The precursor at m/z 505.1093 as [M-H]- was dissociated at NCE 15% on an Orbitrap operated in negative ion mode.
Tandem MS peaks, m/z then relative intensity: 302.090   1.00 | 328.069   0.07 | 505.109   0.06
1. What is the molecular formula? C24H16F6N4O2
2. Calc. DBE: 16
3. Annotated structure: N#Cc1ccc(CC(=NNC(=O)Nc2ccc(OC(F)(F)F)cc2)c2cccc(C(F)(F)F)c2)cc1
4. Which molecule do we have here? Metaflumizone
